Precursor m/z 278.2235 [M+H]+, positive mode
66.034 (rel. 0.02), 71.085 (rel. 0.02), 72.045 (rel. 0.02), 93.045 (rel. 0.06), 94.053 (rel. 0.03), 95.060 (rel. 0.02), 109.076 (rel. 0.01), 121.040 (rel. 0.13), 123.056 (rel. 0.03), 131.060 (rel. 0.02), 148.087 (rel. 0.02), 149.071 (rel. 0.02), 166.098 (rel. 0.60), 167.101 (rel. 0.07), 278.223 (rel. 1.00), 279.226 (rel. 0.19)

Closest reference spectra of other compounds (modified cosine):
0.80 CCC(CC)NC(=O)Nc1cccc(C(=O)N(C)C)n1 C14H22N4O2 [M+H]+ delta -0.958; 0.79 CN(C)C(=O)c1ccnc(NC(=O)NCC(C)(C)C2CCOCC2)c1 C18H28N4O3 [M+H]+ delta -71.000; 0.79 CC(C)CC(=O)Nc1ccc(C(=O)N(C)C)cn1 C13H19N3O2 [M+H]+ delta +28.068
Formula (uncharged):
C16H27N3O
What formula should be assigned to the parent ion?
C16H28N3O+
Structure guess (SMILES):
CCC(CC)(CC)CNc1cc(C(=O)N(C)C)ccn1
MS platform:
Bruker timsTOF Pro 2
Energy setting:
stepped 20/40/60 eV
Collision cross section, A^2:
177.2
